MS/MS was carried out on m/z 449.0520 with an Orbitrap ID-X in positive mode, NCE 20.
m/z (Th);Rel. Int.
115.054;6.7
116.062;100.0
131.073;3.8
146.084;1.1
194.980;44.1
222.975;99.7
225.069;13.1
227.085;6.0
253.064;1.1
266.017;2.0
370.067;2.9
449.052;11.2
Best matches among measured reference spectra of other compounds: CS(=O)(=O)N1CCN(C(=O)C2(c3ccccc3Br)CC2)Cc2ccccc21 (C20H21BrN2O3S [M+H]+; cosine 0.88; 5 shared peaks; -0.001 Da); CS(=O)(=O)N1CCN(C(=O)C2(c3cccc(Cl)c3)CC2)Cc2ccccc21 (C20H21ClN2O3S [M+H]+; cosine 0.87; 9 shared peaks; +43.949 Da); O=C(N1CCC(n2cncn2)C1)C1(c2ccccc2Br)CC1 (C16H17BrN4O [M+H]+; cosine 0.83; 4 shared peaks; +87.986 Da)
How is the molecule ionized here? [M+H]+
Give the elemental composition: C20H21BrN2O3S
Which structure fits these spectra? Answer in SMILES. CS(=O)(=O)N1CCN(C(=O)C2(c3cccc(Br)c3)CC2)Cc2ccccc21
